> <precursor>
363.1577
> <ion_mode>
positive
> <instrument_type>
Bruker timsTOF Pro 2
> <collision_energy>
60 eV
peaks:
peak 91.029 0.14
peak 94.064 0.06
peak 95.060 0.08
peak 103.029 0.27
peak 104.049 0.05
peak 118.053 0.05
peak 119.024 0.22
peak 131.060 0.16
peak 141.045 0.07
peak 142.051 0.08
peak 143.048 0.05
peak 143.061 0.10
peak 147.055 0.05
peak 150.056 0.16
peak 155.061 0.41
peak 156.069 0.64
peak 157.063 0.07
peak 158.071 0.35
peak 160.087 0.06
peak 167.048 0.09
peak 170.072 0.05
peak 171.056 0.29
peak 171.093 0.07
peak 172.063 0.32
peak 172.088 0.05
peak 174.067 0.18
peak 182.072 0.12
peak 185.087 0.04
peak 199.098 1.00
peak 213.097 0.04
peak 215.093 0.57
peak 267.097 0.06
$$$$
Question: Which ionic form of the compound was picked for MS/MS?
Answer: [M+H]+
Question: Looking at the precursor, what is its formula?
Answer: C19H19N6O2+
Question: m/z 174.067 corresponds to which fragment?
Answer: C9H8N3O+
Question: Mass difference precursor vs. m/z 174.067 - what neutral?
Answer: C10H11N3O
Question: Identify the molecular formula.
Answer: C19H18N6O2
Question: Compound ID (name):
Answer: 3-{3-[6-(3,5-dimethyl-1H-pyrazol-1-yl)pyridin-3-yl]-1,2,4-oxadiazol-5-yl}-4,5,6,7-tetrahydro-1,2-benzoxazole
Question: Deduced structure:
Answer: Cc1cc(C)n(-c2ccc(-c3noc(-c4noc5c4CCCC5)n3)cn2)n1
